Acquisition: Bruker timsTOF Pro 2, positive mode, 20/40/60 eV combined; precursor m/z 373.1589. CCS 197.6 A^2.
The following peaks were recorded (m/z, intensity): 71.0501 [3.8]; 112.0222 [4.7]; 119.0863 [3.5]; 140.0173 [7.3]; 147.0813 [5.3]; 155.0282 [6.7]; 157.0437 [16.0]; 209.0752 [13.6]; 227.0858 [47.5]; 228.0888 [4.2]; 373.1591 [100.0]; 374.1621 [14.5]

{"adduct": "[M+H]+", "neutral_mass": "372.1508", "precursor_ion": "C20H25N2O3S+", "formula": "C20H24N2O3S", "groups": "amide, benzene ring, thiazole", "smiles": "Cc1cccc2c1OCCC2NC(=O)c1sc(C2CCCOC2)nc1C"}
